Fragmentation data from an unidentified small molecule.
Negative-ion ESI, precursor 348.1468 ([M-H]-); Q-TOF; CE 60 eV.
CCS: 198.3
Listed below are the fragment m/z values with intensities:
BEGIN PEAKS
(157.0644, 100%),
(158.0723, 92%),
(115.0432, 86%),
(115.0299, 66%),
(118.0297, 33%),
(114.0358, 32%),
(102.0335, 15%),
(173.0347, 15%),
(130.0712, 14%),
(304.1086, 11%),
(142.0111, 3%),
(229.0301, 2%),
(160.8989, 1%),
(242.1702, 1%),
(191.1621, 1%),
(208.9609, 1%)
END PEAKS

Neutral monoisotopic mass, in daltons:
349.1539
Which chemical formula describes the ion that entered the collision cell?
C19H18N5O2-
Peak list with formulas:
158.0723 C9H8N3-, 118.0297 C7H4NO-, 115.0432 C8H5N-
Q: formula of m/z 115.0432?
C8H5N-
Neutral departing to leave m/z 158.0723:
C10H10N2O2
What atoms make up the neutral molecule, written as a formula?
C19H19N5O2
Unsaturation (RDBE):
13
Structural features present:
amide, benzene ring
Suggested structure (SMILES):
Cc1nc(-c2cccc(C(=O)Nc3cccc(C(=O)N(C)C)c3)c2)n[nH]1
